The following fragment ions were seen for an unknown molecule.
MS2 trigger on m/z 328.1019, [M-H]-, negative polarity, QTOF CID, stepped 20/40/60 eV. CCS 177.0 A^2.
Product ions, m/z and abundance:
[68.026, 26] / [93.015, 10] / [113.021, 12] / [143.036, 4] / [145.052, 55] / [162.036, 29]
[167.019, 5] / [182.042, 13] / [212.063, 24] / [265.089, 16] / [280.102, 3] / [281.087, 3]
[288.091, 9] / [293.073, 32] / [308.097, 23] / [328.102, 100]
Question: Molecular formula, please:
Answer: C16H13F2N5O
Question: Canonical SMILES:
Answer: CC(NC(=O)c1ccnc(-n2cncn2)c1)c1cc(F)ccc1F
